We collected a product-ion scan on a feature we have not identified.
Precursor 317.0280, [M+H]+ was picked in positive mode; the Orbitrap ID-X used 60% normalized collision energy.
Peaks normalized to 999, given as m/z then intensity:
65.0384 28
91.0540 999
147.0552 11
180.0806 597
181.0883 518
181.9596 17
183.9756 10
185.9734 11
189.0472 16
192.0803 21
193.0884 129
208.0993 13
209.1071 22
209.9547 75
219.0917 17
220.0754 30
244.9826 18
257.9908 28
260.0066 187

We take [M+H]+, so the intact neutral weighs 317.0280 - 1.0073 = 316.0207 Da.
The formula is C15H13BrN2O (-1.3 ppm, RDBE 10).
Product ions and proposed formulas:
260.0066 C13H11BrN+, loss of C2H3NO
193.0884 C14H11N+, loss of CH3BrNO
181.0883 C13H11N+, loss of C2H3BrNO
180.0806 C13H10N+, loss of C2H4BrNO
91.0540 C7H7+, loss of C8H7BrN2O; benzyl/tropylium
Fragment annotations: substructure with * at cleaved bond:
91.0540 *C(*)c1ccccc1
Any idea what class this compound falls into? Carboxylic acids and derivatives / Amino acids, peptides, and analogues
Formula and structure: C15H13BrN2O; O=C1CNC(c2ccccc2)c2cc(Br)ccc2N1
